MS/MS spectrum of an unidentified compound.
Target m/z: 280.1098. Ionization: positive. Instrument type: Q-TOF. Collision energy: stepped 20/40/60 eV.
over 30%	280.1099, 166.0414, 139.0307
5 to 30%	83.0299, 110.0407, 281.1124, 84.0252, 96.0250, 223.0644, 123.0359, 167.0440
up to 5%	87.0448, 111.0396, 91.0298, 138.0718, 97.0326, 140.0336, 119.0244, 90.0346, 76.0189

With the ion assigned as [M+H]+, the free molecule has mass 280.1098 - 1.0073 = 279.1025.
26 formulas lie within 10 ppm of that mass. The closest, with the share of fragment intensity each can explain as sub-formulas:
C13H14FN3O3 +2.2 ppm, 71%
C11H19FNO4P -3.8 ppm, 28%
C7H15FN7O2P +5.9 ppm, 58%
C16H13N3O2 +6.3 ppm, 31%
C8H17N5O4S +8.6 ppm, 32%
Best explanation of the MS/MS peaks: C13H14FN3O3 (+2.2 ppm, RDBE 8).
With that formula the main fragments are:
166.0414 C7H5FN3O+, loss of C6H10O2
97.0326 C5H4FN+, loss of C8H11N2O3
96.0250 C5H3FN+, loss of C8H12N2O3
87.0448 C4H7O2+, loss of C9H8FN3O
Verdict: 4-[5-(3-ethoxyoxolan-3-yl)-1,3,4-oxadiazol-2-yl]-3-fluoropyridine, formula C13H14FN3O3, SMILES CCOC1(c2nnc(-c3ccncc3F)o2)CCOC1.
